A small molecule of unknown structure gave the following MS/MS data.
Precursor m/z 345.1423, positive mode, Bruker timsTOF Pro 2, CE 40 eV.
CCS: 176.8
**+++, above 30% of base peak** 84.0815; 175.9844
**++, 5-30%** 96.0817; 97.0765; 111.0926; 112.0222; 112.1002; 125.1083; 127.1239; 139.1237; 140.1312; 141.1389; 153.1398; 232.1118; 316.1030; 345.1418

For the [M+H]+ case the neutral comes to 345.1423 - 1.0073 = 344.1350 Da.
For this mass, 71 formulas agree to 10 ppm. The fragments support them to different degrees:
C12H18F2N8S +2.0 ppm, 100%
C19H21FN2OS -2.4 ppm, 100%
C13H20F4N2O4 -2.6 ppm, 100%
C14H24N4O2S2 +2.8 ppm, 100%
C10H20F3N6O2P +3.7 ppm, 100%
Both C14H24N4O2S2 and C12H18F2N8S account for the product ions equally. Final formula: C14H24N4O2S2 (+2.8 ppm, RDBE 5).
Explained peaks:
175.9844 C5H6NO2S2+, loss of C9H19N3
139.1237 C8H15N2+, loss of C6H10N2O2S2
125.1083 C7H13N2+, loss of C7H12N2O2S2
112.1002 C6H12N2+, loss of C8H13N2O2S2
111.0926 C6H11N2+, loss of C8H14N2O2S2
97.0765 C5H9N2+, loss of C9H16N2O2S2
84.0815 C5H10N+, loss of C9H15N3O2S2
Match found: C14H24N4O2S2 / CCN1CCN(C2CN(S(=O)(=O)c3sc(C)nc3C)C2)CC1
